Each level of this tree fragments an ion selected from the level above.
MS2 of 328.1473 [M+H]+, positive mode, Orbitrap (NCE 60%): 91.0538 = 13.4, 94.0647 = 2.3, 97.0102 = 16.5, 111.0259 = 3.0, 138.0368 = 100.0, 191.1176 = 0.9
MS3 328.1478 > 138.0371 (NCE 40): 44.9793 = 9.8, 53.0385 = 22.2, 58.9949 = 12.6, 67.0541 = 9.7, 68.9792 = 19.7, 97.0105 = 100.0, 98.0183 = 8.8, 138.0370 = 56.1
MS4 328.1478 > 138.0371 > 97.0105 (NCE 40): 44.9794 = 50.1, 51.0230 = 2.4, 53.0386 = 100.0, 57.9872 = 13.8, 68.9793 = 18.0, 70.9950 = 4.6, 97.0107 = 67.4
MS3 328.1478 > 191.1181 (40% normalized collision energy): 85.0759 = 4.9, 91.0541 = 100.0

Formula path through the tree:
C18H22N3OS+ -(C11H14N2O)-> C7H8NS+ -(C2H3N)-> C5H5S+
C18H22N3OS+ -(C7H7NS)-> C11H15N2O+
Which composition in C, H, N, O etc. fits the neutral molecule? C18H21N3OS
Candidate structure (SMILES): O=C1CN(Cc2nc3c(s2)CCC3)CCN1Cc1ccccc1
